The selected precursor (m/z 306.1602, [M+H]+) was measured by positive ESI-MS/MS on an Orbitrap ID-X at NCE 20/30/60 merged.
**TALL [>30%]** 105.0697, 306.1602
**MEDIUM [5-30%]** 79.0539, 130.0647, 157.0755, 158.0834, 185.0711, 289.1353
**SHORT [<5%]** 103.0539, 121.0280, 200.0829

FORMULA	C19H19N3O
SMILES	Cc1ccc(C)c(C(=O)NCc2ccc(-n3ccnc3)cc2)c1
NAME	N-{[4-(1H-IMIDAZOL-1-YL)PHENYL]METHYL}-2,5-DIMETHYLBENZAMIDE
